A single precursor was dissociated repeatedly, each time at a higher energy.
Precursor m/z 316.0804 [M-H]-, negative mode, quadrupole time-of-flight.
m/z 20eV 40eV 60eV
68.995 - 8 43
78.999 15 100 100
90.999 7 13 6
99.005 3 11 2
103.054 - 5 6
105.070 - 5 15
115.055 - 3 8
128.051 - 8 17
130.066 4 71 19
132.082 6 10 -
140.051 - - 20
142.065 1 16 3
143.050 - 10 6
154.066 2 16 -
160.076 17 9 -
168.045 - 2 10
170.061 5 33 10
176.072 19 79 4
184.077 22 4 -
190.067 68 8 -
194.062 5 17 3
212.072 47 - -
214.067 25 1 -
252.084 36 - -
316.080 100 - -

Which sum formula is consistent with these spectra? C14H14F3NO4. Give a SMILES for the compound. O=C(O)C1Cc2ccccc2CN1C(=O)COCC(F)(F)F.
